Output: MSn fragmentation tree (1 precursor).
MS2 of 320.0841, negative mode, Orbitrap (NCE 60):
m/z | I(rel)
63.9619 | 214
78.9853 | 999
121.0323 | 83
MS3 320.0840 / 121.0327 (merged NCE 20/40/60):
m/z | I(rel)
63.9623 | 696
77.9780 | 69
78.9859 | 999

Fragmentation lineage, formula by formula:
C12H19ClN3O3S-, minus C8H10ClN3O gives C4H9O2S-
Q: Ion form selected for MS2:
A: [M+Cl]-
Q: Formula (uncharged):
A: C12H19N3O3S
Q: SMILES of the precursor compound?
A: S(=O)(=O)(CC(=O)Nc1c2c(nn1C)CCC2)C(C)C
